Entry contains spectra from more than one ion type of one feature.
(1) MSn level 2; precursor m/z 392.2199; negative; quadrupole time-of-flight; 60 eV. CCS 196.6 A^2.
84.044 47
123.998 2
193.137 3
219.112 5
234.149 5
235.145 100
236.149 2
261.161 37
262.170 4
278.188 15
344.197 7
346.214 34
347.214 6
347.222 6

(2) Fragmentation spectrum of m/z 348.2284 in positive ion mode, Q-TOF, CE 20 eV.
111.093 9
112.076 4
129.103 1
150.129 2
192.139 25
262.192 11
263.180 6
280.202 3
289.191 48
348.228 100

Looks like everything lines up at 347.2217 from 392.2199 as [M+HCOO]-; 347.2211 from 348.2284 as [M+H]+ neutral.
{"formula": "C19H29N3O3", "fragments": "from the [M+HCOO]- precursor, 346.214 C19H28N3O3-; 278.188 C15H24N3O2-; 261.161 C15H21N2O2-; 235.145 C13H19N2O2-; 84.044 C4H6NO-", "smiles": "CC(=O)NC12CC3CC(C1)CC(C(=O)NCCNC(=O)C1CC1)(C3)C2"}
